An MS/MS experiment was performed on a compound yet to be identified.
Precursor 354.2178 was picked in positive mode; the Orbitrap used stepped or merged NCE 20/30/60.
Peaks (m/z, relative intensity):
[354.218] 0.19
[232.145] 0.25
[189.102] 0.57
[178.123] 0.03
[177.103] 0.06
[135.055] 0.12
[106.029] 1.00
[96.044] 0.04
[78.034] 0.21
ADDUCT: [M+H]+
NEUTRAL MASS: 353.2103
PRECURSOR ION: C21H28N3O2+
FRAGMENTS: 232.145 C13H18N3O+, 189.102 C11H13N2O+, 135.055 C7H7N2O+, 106.029 C6H4NO+, 78.034 C5H4N+
FORMULA: C21H27N3O2
RDBE: 10
GROUPS: amide, secondary amine, benzene ring, pyridine, piperidine
SMILES: Cc1ccc(C)c(OCCNC2CCN(C(=O)c3ccncc3)CC2)c1
